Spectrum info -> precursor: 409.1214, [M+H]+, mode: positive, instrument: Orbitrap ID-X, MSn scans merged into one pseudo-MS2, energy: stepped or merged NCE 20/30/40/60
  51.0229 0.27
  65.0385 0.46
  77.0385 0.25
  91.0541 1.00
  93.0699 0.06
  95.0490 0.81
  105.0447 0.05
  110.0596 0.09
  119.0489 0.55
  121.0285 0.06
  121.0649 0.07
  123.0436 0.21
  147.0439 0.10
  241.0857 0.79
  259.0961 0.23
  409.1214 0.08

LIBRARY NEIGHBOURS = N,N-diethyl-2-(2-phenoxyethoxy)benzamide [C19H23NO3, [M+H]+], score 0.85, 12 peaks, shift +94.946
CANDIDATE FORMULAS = C22H20N2O4S (-0.6 ppm), C11H20ClF3N6O5 (+1.3 ppm), C15H22F5O5P (+4.0 ppm); 107 CHNOPSFCl formulas within 5 ppm
FORMULA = C22H20N2O4S
FRAGMENTS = 241.0857 C15H13O3+; 147.0439 C9H7O2+; 123.0436 C7H7O2+; 119.0489 C8H7O+; 95.0490 C6H7O+; 91.0541 C7H7+; 77.0385 C6H5+; 65.0385 C5H5+
DIAGNOSTIC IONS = 77.0385 = phenyl
RDBE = 14
GROUPS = amide; phenol; aniline nitrogen; benzene ring
SMILES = c1(NC(=S)NC(=O)c2ccccc2OCCOc2ccccc2)ccccc1O
